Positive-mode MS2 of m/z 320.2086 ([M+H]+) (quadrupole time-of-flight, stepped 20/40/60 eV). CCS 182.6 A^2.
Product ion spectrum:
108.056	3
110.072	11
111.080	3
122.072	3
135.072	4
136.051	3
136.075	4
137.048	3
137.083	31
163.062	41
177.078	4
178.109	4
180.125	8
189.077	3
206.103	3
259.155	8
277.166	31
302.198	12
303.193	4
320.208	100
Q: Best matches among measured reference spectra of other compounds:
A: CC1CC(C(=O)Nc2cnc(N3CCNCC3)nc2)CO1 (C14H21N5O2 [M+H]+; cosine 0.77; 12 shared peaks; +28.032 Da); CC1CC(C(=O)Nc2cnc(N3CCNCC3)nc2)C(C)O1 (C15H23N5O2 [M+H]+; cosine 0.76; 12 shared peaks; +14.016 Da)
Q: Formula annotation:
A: C16H25N5O2
Q: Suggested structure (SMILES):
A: n1cc(NC(=O)CC2CC(C)OC2C)cnc1N1CCNCC1
